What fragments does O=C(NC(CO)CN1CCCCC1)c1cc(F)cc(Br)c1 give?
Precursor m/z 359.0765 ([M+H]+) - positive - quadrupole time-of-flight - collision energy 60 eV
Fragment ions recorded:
m/z, intensité
94.0216, 0.04
98.0969, 0.08
112.0329, 0.02
172.9405, 0.66
199.9513, 0.39
200.9368, 1.00
225.9662, 0.05
227.9825, 0.03
273.9880, 0.03
Collision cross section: 178.3
